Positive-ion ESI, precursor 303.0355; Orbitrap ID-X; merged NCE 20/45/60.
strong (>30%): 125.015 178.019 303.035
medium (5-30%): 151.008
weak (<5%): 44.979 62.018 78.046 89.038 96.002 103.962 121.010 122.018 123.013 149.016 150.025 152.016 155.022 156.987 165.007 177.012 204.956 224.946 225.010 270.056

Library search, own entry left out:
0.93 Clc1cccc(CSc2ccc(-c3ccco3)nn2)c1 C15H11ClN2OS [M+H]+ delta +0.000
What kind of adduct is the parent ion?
[M+H]+
Formulas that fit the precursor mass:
C15H11ClN2OS (+0.5 ppm), C14H11N2O2PS (+1.1 ppm), C11H14Cl2F2O3 (-1.9 ppm), C9H12F2O7S (+3.5 ppm); 34 CHNOPSFCl formulas within 5 ppm
Formula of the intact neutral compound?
C15H11ClN2OS
Determine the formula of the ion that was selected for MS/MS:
C15H12ClN2OS+
Do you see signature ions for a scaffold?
125.015 = chlorobenzyl
SMILES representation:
c1(=O)c2ccccc2[nH]c(=S)n1Cc1ccccc1Cl
